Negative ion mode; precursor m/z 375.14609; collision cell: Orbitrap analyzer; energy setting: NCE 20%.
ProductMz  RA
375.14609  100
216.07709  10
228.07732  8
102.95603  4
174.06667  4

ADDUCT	[M-H]-
NEUTRAL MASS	376.1535
CANDIDATE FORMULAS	C21H20N4O3 (-0.5 ppm), C17H24F3N2O2P (+1.6 ppm), C16H28F4OS2 (+4.2 ppm); 52 CHNOPSFCl formulas within 5 ppm
FORMULA	C21H20N4O3
SMILES	c1ccc(-c2[nH][nH]c(=O)c2NC(=O)CCC2Cc3ccccc3NC2=O)cc1
NAME	3-(2-oxo-1,2,3,4-tetrahydroquinolin-3-yl)-N-(3-oxo-5-phenyl-2,3-dihydro-1H-pyrazol-4-yl)propanamide
